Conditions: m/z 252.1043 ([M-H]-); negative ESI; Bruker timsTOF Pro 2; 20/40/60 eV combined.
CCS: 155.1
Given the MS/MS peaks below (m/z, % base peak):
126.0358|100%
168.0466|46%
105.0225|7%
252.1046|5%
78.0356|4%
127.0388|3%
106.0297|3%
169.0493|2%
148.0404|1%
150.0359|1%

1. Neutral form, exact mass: 253.1114
2. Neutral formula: C13H16FNO3
3. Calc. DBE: 6
4. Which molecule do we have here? N-(2-fluoro-6-hydroxyphenyl)-2-(1-hydroxycyclopentyl)acetamide
5. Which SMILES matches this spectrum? O=C(CC1(O)CCCC1)Nc1c(O)cccc1F
